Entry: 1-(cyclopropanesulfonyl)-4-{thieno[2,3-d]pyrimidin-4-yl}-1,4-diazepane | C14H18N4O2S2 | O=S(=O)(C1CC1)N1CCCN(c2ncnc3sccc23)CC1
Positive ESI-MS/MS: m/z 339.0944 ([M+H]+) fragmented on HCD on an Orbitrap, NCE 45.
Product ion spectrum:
<peaks>
<p mz="68.0493" ab="10"/>
<p mz="82.0649" ab="11"/>
<p mz="83.0728" ab="35"/>
<p mz="134.0269" ab="6"/>
<p mz="137.0167" ab="4"/>
<p mz="152.0275" ab="31"/>
<p mz="162.0582" ab="5"/>
<p mz="164.0276" ab="30"/>
<p mz="165.0355" ab="37"/>
<p mz="166.0434" ab="5"/>
<p mz="176.0278" ab="9"/>
<p mz="177.0354" ab="5"/>
<p mz="178.0433" ab="41"/>
<p mz="179.0512" ab="100"/>
<p mz="190.0434" ab="9"/>
<p mz="191.0511" ab="14"/>
<p mz="192.0590" ab="33"/>
<p mz="206.0746" ab="11"/>
<p mz="233.0855" ab="9"/>
<p mz="339.0943" ab="52"/>
</peaks>
